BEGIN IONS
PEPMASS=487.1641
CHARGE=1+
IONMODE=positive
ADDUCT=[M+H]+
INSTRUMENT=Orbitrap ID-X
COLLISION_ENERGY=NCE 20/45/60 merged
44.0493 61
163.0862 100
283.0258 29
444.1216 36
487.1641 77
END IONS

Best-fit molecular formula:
C26H23ClN6O2
Annotate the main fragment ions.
444.1216 C24H19ClN5O2+; 44.0493 C2H6N+
Substructures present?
amide; benzene ring; aryl chloride
Structure, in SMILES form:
O=C(Nc1ccc(C2=NCCN2)cc1)c1ccc(C(=O)Nc2ccc(C3=NCCN3)cc2)c(Cl)c1
Identified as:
Wander
